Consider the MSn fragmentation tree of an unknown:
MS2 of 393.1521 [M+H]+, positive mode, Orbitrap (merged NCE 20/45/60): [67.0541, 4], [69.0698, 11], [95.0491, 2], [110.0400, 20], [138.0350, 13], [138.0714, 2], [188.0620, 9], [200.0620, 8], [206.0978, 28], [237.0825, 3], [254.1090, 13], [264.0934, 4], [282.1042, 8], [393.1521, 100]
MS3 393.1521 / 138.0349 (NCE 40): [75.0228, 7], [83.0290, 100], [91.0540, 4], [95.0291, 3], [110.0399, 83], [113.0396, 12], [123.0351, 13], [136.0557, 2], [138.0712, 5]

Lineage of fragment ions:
C22H19F2N4O+, minus C15H14FN3 gives C7H5FNO+
Q: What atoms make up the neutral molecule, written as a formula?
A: C22H18F2N4O
Q: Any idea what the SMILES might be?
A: N#Cc1cnc2ccc(F)cc2c1N1CCC(C(=O)Nc2ccc(F)cc2)CC1
